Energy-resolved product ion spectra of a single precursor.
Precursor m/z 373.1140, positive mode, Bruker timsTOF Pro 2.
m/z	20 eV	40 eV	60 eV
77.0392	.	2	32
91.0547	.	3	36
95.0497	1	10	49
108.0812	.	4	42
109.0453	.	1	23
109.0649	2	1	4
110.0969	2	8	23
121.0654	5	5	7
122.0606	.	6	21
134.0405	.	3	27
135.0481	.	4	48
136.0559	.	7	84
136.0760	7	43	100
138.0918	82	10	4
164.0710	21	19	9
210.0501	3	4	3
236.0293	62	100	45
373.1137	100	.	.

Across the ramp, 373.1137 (C18H18FN4O2S+) is the base peak at the low end and 136.0760 (C8H10NO+) at the high end.
{"adduct": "[M+H]+", "formula": "C18H17FN4O2S", "smiles": "Cc1ccc(F)cc1-c1nnc(NC(=O)N2CCCc3occc3C2)s1"}
